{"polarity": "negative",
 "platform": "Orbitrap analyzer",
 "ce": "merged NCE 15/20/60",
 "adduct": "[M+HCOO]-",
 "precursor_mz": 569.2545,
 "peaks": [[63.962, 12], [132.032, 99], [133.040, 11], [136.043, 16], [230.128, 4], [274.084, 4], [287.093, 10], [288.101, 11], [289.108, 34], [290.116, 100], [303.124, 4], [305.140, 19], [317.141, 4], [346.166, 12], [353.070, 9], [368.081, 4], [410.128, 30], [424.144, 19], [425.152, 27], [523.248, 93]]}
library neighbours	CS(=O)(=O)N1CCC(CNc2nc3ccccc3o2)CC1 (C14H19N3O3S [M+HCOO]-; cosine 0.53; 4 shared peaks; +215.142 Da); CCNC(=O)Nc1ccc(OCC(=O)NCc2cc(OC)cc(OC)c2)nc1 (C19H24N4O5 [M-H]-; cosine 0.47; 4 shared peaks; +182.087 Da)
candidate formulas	C27H36N6O3S (-1.3 ppm), C27H42ClN2O4P (-1.5 ppm), C24H42FO9P (+2.4 ppm), C29H37ClF4N2 (-3.5 ppm), C15H42ClN10O4PS (+4.9 ppm); 150 CHNOPSFCl formulas within 5 ppm
formula	C27H36N6O3S
class	Benzene and substituted derivatives / Benzenesulfonamides
smiles	Cc1cnc(Nc2ccc(OCCN3CCCC3)cc2)nc1Nc1cccc(S(=O)(=O)NC(C)(C)C)c1
name	Fedratinib
